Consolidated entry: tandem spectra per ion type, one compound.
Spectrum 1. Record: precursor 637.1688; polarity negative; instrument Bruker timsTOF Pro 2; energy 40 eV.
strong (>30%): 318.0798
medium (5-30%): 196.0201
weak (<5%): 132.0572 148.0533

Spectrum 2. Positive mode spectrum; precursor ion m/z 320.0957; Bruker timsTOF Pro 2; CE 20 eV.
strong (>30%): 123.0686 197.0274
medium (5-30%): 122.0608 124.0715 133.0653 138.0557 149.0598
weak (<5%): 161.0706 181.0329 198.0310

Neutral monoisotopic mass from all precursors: 319.0880 from 637.1688 as [2M-H]-; 319.0884 from 320.0957 as [M+H]+.
Formula: C16H17NO4S
Fragments: from the [2M-H]- precursor, 318.0798 C16H16NO4S-
Smiles: c1(S(=O)(=O)N(C)c2cccc(O)c2)ccc2c(c1)CC(C)O2
